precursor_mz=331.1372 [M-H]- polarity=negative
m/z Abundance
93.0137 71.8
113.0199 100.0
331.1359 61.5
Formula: C17H18F2N4O
Name: N-[2-(AZEPAN-1-YL)PYRIMIDIN-5-YL]-2,5-DIFLUOROBENZAMIDE
Smiles: O=C(Nc1cnc(N2CCCCCC2)nc1)c1cc(F)ccc1F
Instrument: Orbitrap ID-X
Collision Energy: stepped or merged NCE 20/30/60
